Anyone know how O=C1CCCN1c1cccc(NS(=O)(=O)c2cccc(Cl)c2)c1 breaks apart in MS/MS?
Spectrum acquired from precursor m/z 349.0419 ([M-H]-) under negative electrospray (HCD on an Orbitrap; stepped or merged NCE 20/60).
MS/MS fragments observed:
strong (>30%): 175.087 349.042
medium (5-30%): 174.079
weak (<5%): 126.995 200.027 285.079
